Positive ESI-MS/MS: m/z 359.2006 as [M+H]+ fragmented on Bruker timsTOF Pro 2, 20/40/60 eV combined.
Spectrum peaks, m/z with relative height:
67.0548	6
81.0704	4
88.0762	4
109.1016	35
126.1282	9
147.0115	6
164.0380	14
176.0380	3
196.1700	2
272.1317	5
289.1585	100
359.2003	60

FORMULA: C17H30N2O4S
SMILES: CCCC(=O)NCC1CCC(CNC(=O)C2CCCS2(=O)=O)CC1
NAME: 1,1-dioxo-N-{[(1r,4r)-4-(butanamidomethyl)cyclohexyl]methyl}-1lambda6-thiolane-2-carboxamide
